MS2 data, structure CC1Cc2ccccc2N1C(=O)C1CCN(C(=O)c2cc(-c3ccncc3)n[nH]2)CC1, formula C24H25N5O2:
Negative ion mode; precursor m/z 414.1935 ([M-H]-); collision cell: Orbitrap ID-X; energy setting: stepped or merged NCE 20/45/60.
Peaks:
major (above 30% of base peak): [132.0812 [C9H10N-] 144.0561 [C8H6N3-] 281.1035 [C15H13N4O2-] 414.1938 [C24H24N5O2-]]
moderate (5-30%): [66.0344 [C4H4N-] 116.0501 [C8H6N-] 130.0657 [C9H8N-] 239.0932 [C13H11N4O-]]
minor (below 5%): [182.0718 213.0775 [C11H9N4O-] 253.1088 [C14H13N4O-]]
